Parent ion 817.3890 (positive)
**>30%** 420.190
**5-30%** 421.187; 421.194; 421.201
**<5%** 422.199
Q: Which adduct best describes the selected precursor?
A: [2M+Na]+
Q: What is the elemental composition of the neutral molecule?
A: C22H27N3O4
Q: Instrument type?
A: Bruker timsTOF Pro 2
Q: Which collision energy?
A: 40 eV
Q: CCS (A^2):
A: 289.2
